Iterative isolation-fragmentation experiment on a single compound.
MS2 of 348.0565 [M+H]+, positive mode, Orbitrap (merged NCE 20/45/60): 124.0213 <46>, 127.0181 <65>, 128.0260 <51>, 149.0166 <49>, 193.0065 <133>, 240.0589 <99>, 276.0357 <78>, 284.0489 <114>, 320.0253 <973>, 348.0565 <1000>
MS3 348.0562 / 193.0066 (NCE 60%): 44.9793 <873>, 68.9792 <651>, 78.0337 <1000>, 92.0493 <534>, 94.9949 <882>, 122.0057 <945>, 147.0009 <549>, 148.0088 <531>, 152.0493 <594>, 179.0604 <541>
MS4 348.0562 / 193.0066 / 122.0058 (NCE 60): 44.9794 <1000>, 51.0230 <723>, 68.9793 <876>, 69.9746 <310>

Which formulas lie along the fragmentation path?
C16H15ClN3O2S+, minus C8H10ClN gives C8H5N2O2S+
formula	C16H14ClN3O2S
smiles	CCOC(=O)c1sc2ncnc(Nc3ccc(Cl)cc3)c2c1C
name	ethyl 4-(4-chloroanilino)-5-methylthieno[2,3-d]pyrimidine-6-carboxylate
